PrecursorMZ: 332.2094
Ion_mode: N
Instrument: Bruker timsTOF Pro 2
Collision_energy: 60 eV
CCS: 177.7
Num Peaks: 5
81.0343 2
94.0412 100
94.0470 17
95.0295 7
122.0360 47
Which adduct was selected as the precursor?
[M-H]-
Top-ranked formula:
C17H27N5O2
Connectivity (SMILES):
O=C(CCc1nnc[nH]1)N1CC2CN(CC3CCCCO3)CC2C1
